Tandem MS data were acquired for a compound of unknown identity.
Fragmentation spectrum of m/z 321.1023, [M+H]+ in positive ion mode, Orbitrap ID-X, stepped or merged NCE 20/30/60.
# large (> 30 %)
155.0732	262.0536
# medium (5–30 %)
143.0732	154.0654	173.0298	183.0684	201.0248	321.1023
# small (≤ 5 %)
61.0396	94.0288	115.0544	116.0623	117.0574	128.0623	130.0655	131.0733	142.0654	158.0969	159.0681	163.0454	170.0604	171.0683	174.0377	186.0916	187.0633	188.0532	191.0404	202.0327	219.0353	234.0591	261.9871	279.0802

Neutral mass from [M+H]+: 321.1023 - 1.0073 = 320.0950 Da.
Within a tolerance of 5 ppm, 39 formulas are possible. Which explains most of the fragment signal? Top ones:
C11H17FN4O4S -1.3 ppm, 90%
C12H10F2N8O +1.4 ppm, 87%
C14H16N4O3S +2.2 ppm, 100%
Highest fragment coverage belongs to C14H16N4O3S, which deviates by +2.2 ppm and has RDBE 9.
Assign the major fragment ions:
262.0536 C13H12NO3S+, loss of CH5N3
234.0591 C12H12NO2S+, loss of C2H5N3O
201.0248 C11H7NOS+, loss of C3H10N3O2
173.0298 C10H7NS+, loss of C4H10N3O3
154.0654 C11H8N+, loss of C3H9N3O3S
Pieces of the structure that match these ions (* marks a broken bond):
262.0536 *C(=O)c1cc(S(C)(=O)=O)c(-n2cccc2)cc1C
234.0591 *c1cc(S(C)(=O)=O)c(-n2cccc2)cc1C
154.0654 *c1cc(*)c(-n2cccc2)cc1C
We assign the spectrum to Eniporide, formula C14H16N4O3S, SMILES Cc1cc(-n2cccc2)c(S(C)(=O)=O)cc1C(=O)N=C(N)N.
